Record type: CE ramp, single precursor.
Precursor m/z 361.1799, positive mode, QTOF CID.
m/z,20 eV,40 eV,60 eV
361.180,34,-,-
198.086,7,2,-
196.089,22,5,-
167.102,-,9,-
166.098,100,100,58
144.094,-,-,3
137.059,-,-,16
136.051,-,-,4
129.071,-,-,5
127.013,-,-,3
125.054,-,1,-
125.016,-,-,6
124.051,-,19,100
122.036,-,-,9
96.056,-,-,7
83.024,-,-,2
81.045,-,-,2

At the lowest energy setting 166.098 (C8H12N3O+) is the base peak; at the highest, 124.051 (C5H6N3O+) is.
{"adduct": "[M+H]+", "fragments": "196.089 C11H15ClN+; 166.098 C8H12N3O+; 124.051 C5H6N3O+", "formula": "C19H25ClN4O", "smiles": "CCCc1cc(NC(=O)N2CCC(c3ccc(Cl)cc3)CC2)n(C)n1"}
